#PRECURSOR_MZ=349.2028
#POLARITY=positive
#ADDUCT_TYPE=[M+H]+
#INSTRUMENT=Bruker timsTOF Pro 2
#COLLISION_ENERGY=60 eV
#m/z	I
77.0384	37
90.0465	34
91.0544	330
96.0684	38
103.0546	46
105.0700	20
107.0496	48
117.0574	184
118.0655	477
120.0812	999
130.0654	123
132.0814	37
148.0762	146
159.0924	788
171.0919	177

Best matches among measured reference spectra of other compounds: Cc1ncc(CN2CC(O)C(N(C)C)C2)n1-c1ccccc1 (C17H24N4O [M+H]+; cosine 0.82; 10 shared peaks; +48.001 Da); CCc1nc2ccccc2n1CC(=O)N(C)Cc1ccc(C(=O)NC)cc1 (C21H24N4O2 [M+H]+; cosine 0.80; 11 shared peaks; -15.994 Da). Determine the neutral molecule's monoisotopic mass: 348.1950. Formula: C21H24N4O. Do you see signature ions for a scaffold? 91.0544 = benzyl/tropylium. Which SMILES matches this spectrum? CNC(=O)c1ccc(CN(C)Cc2cnc(C)n2-c2ccccc2)cc1.
